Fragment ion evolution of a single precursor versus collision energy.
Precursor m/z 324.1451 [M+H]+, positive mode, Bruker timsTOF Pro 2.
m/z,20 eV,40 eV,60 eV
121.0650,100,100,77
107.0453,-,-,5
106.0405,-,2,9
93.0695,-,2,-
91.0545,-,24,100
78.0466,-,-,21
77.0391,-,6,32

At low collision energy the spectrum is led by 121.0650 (C8H9O+); at high energy, 91.0545 (C7H7+) takes over.
What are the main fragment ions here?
121.0650 C8H9O+, 91.0545 C7H7+, 78.0466 C6H6+, 77.0391 C6H5+
What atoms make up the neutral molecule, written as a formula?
C16H21NO6
SMILES:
COc1cccc(COC(C)C(=O)N2CCOC(C(=O)O)C2)c1
